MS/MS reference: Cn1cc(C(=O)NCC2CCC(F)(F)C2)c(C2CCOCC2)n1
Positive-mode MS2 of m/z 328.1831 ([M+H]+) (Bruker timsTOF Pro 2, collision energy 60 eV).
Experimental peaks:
147.0923 74
135.0923 35
135.0558 38
132.0687 88
131.0615 44
123.0560 83
121.0765 29
108.0813 24
106.0657 100
99.0609 29
95.0616 60
94.0658 47
91.0549 25
80.0505 30
79.0552 94
77.0395 96
